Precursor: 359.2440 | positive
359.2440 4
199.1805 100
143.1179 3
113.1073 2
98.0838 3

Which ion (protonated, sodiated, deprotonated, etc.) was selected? [M+H]+
Which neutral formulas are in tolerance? C20H30N4O2 (-0.4 ppm), C10H28F2N10O2 (+0.7 ppm), C17H34ClF3N2 (+1.3 ppm), C15H33F3N4S (-3.0 ppm), C15H30F4N4O (+3.2 ppm); 13 CHNOPSFCl formulas within 5 ppm
Formula: C20H30N4O2
Which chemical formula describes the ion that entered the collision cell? C20H31N4O2+
Connectivity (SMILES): Cc1ccc(-c2noc(CN3CCN(CC(O)C(C)(C)C)CC3)n2)cc1
Instrument: Orbitrap ID-X
Which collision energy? NCE 30
